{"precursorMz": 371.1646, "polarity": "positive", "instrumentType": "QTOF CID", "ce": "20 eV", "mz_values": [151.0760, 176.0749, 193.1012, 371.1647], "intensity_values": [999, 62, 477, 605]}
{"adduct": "[M+H]+", "candidate_formulas": "C17H26N2O5S (+2.9 ppm), C10H21ClF2N10O (+4.5 ppm), C23H21F3O (+7.8 ppm); 82 CHNOPSFCl formulas within 10 ppm", "formula": "C17H26N2O5S", "fragments": "176.0749 C7H14NO2S+, 151.0760 C9H11O2+", "smiles": "CCS(=O)(=O)N1CCC(NC(=O)Cc2ccc(OC)cc2OC)CC1"}
